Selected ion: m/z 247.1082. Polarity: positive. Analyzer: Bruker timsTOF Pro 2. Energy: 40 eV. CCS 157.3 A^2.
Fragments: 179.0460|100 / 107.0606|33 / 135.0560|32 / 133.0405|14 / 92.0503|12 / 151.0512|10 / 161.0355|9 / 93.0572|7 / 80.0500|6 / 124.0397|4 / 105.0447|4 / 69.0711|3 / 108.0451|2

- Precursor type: [M+H]+
- Top-ranked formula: C13H14N2O3
- Assign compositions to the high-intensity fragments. 179.0460 C8H7N2O3+, 151.0512 C7H7N2O2+, 135.0560 C7H7N2O+, 133.0405 C7H5N2O+, 107.0606 C6H7N2+
- What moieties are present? carboxylic acid; benzene ring; imidazole
- Predicted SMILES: O=C(O)c1ccc2c(c1)[nH]c(=O)n2C1CCCC1
